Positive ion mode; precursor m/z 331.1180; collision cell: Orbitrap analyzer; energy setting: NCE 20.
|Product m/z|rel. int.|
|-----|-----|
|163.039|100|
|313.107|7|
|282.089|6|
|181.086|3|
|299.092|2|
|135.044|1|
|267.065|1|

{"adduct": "[M+H-H2O]+", "formula": "C18H20O7", "fragments": "313.107 C18H17O5+; 282.089 C17H14O4+; 181.086 C10H13O3+; 163.039 C9H7O3+", "smiles": "COc1cc(C(O)c2cc3c(cc2CO)OCO3)cc(OC)c1OC"}
